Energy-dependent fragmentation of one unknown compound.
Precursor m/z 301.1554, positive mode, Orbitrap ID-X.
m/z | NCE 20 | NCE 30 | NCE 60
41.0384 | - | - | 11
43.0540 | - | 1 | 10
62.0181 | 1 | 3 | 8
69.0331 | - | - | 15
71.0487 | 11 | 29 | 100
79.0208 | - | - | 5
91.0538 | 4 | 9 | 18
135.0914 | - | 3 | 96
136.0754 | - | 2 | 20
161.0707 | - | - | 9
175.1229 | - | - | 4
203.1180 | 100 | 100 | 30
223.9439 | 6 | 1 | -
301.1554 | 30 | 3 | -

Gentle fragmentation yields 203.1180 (C12H15N2O+) as the main ion, while stronger fragmentation makes 71.0487 (C4H7O+) the main ion.
What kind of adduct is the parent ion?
[M+H]+
Which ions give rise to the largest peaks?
203.1180 C12H15N2O+; 135.0914 C8H11N2+; 91.0538 C7H7+; 71.0487 C4H7O+; 69.0331 C4H5O+; 43.0540 C3H7+; 41.0384 C3H5+
What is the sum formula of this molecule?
C17H20N2O3
Structure, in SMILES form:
c1cc(NC(=O)C2CC2)cc2c1CCN2C(=O)C1CCCO1
